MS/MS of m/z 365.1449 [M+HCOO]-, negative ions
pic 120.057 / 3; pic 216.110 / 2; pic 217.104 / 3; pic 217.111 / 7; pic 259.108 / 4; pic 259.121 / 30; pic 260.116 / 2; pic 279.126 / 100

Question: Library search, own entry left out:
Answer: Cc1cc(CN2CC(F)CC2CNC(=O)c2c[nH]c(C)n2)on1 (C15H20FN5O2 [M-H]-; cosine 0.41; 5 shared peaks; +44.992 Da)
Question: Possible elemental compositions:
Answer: C13H19F3N4O2 (+2.1 ppm), C15H20N4O4 (-5.5 ppm), C12H23F3O6 (+6.3 ppm), C10H23F3N4O2S (-8.4 ppm); 35 CHNOPSFCl formulas within 10 ppm
Question: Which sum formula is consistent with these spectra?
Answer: C13H19F3N4O2
Question: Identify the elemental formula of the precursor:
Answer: C14H20F3N4O4-
Question: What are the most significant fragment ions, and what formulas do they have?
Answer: 279.126 C13H16FN4O2-; 259.121 C13H15N4O2-
Question: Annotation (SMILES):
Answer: NC(=O)CC1(O)CCCN(Cc2nccn2CC(F)(F)F)C1
Question: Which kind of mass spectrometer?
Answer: Bruker timsTOF Pro 2
Question: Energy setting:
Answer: 20 eV
Question: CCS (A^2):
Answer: 182.4
